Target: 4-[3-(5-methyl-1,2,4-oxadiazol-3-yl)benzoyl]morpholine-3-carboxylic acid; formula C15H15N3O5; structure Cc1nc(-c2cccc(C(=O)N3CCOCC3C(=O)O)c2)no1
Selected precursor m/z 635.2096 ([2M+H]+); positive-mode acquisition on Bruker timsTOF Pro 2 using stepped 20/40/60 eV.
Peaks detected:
STRONG:
318.1091 [C15H16N3O5+] 187.0509 [C10H7N2O2+]
MEDIUM:
272.1039 [C14H14N3O3+] 86.0600 [C4H8NO+]
